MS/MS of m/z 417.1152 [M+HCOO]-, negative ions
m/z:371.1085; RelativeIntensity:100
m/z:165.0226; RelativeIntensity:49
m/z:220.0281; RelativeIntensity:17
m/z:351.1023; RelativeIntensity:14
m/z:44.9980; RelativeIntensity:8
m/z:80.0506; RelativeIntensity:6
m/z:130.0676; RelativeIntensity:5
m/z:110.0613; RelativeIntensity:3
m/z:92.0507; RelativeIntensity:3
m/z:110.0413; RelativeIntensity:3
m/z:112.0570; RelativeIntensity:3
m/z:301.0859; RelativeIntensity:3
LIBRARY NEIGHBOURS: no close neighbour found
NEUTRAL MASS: 372.1165
FORMULA: C16H19ClF2N4O2
FRAGMENTS: 371.1085 C16H18ClF2N4O2-, 351.1023 C16H17ClFN4O2-, 220.0281 C10H7ClN3O-, 165.0226 C8H6ClN2-, 80.0506 C5H6N-
SMILES: c1(CNC(=O)N2CCC(F)(F)C(CO)C2)nc2cccc(Cl)c2n1C
INSTRUMENT: Orbitrap ID-X, MSn scans merged into one pseudo-MS2
COLLISION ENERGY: NCE 15/20/40/60 merged
